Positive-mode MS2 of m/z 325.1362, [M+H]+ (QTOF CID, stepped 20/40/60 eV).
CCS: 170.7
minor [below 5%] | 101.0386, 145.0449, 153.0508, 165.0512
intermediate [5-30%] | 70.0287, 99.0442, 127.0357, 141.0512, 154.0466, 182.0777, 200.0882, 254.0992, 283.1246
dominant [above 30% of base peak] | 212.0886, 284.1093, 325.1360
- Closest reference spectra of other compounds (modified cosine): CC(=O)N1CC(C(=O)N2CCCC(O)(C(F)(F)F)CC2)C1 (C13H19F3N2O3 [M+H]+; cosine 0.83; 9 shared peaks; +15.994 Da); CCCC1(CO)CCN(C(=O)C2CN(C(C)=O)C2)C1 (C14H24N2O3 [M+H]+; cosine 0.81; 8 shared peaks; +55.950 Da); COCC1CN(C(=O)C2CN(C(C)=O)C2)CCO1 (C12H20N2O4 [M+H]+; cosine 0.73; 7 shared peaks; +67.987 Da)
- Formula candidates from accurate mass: C16H18F2N2O3 (+1.2 ppm), C11H21F5N2OS (-1.7 ppm), C9H15F3N8O2 (+5.9 ppm), C9H21N6O5P (-6.7 ppm), C22H16N2O (+8.2 ppm); 49 CHNOPSFCl formulas within 10 ppm
- Candidate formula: C16H18F2N2O3
- Translate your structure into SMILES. CC(=O)N1CC(C(=O)N2CCOC(c3ccc(F)c(F)c3)C2)C1
